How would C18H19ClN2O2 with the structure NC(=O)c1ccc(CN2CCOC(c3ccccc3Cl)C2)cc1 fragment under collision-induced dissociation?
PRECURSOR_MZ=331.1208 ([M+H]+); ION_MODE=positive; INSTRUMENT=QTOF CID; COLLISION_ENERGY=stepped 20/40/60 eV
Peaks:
strong (>30%): 106.0660 [C7H8N+] 134.0609 [C8H8NO+] 331.1216 [C18H20ClN2O2+]
medium (5-30%): 197.0611
weak (<5%): 77.0399 [C6H5+] 79.0556 [C6H7+] 166.0428 [C9H9ClN+]
